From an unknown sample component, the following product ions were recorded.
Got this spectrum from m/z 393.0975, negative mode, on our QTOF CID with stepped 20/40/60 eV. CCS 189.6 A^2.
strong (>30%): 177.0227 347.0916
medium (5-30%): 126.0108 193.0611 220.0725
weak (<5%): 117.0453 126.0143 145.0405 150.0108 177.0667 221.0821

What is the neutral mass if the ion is [M+HCOO]-? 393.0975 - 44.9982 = 348.0993 Da.
105 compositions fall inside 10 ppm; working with C16H17ClN4O3 (+1.1 ppm; RDBE 10).
Product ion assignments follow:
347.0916 C16H16ClN4O3-, loss of formic acid from the adduct (CH2O2)
220.0725 C10H10N3O3-, loss of C7H8ClNO2
177.0227 C9H6ClN2-, loss of C8H12N2O5
Bond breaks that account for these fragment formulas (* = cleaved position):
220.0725 *C(=O)C1CC(OC)CN1C(=O)c1cnn(*)c1
177.0227 *c1cnn(-c2ccc(Cl)cc2)c1
Compound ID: (2S,4S)-1-[1-(4-chlorophenyl)-1H-pyrazole-4-carbonyl]-4-methoxypyrrolidine-2-carboxamide; molecular formula C16H17ClN4O3; SMILES COC1CC(C(N)=O)N(C(=O)c2cnn(-c3ccc(Cl)cc3)c2)C1
